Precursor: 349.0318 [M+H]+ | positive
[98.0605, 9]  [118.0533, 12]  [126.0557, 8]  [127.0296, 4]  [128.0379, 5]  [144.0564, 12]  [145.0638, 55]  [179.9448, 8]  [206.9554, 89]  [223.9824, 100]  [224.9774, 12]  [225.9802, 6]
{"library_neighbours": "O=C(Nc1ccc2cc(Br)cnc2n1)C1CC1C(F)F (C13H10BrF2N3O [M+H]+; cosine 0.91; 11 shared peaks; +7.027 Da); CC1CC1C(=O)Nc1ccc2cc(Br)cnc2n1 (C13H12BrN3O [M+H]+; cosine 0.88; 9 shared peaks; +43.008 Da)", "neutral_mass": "348.0222", "formula": "C14H13BrN4O2", "fragments": "223.9824 C8H7BrN3+, 206.9554 C8H4BrN2+, 144.0564 C8H6N3+, 128.0379 C8H4N2+, 127.0296 C8H3N2+, 126.0557 C6H8NO2+, 98.0605 C5H8NO+", "smiles": "O=C1CC(C(=O)Nc2ccc3cc(Br)cnc3n2)CCN1", "instrument": "Bruker timsTOF Pro 2", "collision_energy": "60 eV", "ccs": "170.0"}
